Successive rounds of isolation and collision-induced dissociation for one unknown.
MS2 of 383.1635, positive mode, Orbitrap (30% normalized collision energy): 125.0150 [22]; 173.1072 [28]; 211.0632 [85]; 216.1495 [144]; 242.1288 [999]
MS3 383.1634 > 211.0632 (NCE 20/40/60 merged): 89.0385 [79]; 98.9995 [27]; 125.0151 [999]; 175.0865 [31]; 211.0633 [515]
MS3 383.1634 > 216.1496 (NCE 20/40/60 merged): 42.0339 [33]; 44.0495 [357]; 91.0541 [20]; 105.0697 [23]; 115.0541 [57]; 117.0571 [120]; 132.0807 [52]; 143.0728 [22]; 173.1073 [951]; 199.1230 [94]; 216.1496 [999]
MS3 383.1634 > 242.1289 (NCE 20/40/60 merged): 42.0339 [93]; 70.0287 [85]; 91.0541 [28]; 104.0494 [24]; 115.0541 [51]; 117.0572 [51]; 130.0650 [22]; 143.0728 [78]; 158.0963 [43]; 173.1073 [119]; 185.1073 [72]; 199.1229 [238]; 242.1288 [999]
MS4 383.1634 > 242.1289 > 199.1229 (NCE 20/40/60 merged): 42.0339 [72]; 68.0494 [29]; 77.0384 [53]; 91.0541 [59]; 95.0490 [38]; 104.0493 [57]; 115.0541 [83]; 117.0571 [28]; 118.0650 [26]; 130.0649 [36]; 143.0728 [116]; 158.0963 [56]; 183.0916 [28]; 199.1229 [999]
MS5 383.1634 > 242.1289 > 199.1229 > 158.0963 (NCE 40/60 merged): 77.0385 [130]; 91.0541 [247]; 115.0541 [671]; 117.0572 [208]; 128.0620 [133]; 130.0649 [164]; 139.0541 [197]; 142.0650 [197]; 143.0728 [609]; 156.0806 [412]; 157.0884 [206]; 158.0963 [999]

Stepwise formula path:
C21H24ClN4O+ -(C11H12N2)-> C10H12ClN2O+
C21H24ClN4O+ -(C8H6ClNO)-> C13H18N3+
C21H24ClN4O+ -(C7H8ClN)-> C14H16N3O+ -(CHNO)-> C13H15N2+ -(C2H3N)-> C11H12N+
1. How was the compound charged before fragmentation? [M+H]+
2. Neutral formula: C21H23ClN4O
3. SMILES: Cc1nn(CCNC(=O)NCc2ccc(Cl)cc2)c(C)c1-c1ccccc1
